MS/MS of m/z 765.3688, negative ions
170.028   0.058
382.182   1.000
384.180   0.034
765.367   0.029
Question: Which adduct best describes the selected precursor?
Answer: [2M-H]-
Question: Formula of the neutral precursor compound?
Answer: C18H29N3O4S
Question: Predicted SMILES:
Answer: Cc1ccc(S(N)(=O)=O)cc1C(=O)NCC(CC(C)C)N1CCOCC1
Question: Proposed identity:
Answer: 2-methyl-N-[4-methyl-2-(morpholin-4-yl)pentyl]-5-sulfamoylbenzamide
Question: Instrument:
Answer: Bruker timsTOF Pro 2
Question: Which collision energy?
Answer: stepped 20/40/60 eV
Question: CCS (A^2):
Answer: 272.7
